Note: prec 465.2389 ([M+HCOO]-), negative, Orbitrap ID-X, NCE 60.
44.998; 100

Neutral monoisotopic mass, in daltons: 420.2413
Candidate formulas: C16H30F2N8O3 (-0.5 ppm), C20H33N6O2P (+1.0 ppm), C26H32N2O3 (-1.4 ppm), C23H33FN2O4 (-4.1 ppm); 35 CHNOPSFCl formulas within 5 ppm
What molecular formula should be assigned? C26H32N2O3
Precursor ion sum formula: C27H33N2O5-
functional_groups: amide, alcohol, benzene ring, pyrrolidine
Structural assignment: O=C(C1CC2CCCCC2N1C(=O)c1ccc2ccccc2c1)N1CCCC(O)CC1
